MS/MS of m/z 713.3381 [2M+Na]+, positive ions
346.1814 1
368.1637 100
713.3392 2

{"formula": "C20H24FNO3", "precursor_ion": "C40H48F2N2NaO6+", "instrument": "Bruker timsTOF Pro 2", "collision_energy": "stepped 20/40/60 eV", "ccs": "275.3"}
